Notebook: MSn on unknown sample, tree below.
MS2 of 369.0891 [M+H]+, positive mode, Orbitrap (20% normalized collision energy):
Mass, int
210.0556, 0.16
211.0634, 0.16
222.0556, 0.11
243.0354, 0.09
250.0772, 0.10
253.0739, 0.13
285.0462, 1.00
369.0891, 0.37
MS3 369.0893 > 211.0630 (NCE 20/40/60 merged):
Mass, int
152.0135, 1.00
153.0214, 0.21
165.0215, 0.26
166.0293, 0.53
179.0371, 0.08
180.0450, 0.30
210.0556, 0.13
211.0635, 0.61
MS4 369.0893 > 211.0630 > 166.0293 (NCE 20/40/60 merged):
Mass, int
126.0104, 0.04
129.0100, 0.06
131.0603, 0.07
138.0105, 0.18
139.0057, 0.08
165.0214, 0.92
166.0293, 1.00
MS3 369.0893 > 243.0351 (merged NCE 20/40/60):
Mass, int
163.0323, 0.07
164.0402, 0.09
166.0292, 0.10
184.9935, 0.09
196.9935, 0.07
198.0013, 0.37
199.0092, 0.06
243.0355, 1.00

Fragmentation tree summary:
C14H18ClN6O2S+ -(C4H6N4OS)-> C10H12ClN2O+ -(C2H5O)-> C8H7ClN2+
C14H18ClN6O2S+ -(C4H6N4O)-> C10H12ClN2OS+
1. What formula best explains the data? C14H17ClN6O2S
2. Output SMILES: Cn1nnnc1SCC(=O)Nc1cc(Cl)ccc1N1CCOCC1
